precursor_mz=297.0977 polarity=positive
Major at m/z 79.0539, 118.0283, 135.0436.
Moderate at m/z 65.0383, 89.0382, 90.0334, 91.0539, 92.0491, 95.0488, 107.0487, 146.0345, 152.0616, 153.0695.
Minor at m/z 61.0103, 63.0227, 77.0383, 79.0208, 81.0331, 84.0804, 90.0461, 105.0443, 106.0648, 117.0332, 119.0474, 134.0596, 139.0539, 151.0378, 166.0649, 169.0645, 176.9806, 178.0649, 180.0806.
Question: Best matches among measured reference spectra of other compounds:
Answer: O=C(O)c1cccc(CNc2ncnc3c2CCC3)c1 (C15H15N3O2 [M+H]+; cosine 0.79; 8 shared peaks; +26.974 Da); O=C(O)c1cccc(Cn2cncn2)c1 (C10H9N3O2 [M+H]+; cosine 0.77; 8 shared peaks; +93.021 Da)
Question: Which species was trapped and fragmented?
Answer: [M+H]+
Question: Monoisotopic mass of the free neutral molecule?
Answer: 296.0909
Question: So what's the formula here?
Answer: C15H12N4O3
Question: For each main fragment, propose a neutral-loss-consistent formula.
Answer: 146.0345 C7H4N3O+, 135.0436 C8H7O2+, 107.0487 C7H7O+, 95.0488 C6H7O+, 79.0539 C6H7+
Question: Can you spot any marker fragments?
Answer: 91.0539 = benzyl/tropylium, 77.0383 = phenyl
Question: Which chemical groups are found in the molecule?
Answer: carboxylic acid; amide; benzene ring
Question: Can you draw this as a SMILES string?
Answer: O=C(O)c1cccc(CNC(=O)c2ccc3n[nH]nc3c2)c1
Question: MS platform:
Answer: Orbitrap ID-X
Question: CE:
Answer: 60% (normalized)
